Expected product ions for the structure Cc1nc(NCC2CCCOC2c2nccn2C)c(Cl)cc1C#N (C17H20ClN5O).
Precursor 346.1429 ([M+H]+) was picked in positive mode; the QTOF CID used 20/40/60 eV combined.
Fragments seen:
add_peak(167.1187, 1.000)[C9H15N2O+]  add_peak(346.1443, 0.292)[C17H21ClN5O+]  add_peak(180.0328, 0.225)[C8H7ClN3+]  add_peak(149.1079, 0.098)[C9H13N2+]  add_peak(122.0844, 0.087)[C7H10N2+]  add_peak(121.0767, 0.079)[C7H9N2+]  add_peak(107.0610, 0.073)[C6H7N2+]  add_peak(179.1186, 0.067)[C10H15N2O+]  add_peak(95.0612, 0.044)[C5H7N2+]  add_peak(151.0064, 0.037)[C7H4ClN2+]  add_peak(133.0767, 0.032)[C8H9N2+]  add_peak(123.9954, 0.030)[C6H3ClN+]  add_peak(120.0693, 0.027)  add_peak(134.0839, 0.022)[C8H10N2+]
